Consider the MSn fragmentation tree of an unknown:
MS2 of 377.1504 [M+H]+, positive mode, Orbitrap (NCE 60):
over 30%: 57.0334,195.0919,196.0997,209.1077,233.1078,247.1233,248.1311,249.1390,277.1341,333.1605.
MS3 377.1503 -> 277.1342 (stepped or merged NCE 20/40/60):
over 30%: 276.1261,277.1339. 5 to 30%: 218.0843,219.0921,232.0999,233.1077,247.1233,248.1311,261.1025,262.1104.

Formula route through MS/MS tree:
C22H21N2O4+ -(C4H4O3)-> C18H17N2O+
1. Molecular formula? C22H20N2O4
2. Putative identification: 7-Ethylcamptothecin
3. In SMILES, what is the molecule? CCc1c2c(nc3ccccc13)-c1cc3c(c(=O)n1C2)COC(=O)C3(O)CC
